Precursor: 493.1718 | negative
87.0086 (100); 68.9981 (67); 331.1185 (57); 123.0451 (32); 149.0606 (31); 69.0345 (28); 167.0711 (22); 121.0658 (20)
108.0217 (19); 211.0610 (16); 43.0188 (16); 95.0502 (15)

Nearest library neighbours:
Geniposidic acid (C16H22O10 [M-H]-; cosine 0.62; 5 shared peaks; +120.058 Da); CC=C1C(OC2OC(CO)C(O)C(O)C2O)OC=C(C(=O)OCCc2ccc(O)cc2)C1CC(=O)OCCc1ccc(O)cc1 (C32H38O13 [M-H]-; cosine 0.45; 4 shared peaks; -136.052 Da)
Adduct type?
[M-H]-
Composition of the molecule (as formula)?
C24H30O11
Observed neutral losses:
C6H10O5 (an anhydrohexose) to 331.1185
Index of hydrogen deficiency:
10
Detected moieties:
ester, ketone, phenol, alcohol, glycoside, benzene ring
Structure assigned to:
Syringopicroside
Proposed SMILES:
CC1C(=O)CC2C(C(=O)OCCc3ccc(O)cc3)=COC(OC3OC(CO)C(O)C(O)C3O)C12
Which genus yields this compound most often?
Syringa
MS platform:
Orbitrap ID-X, MSn scans merged into one pseudo-MS2
Which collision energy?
NCE 20/30/40/60 merged
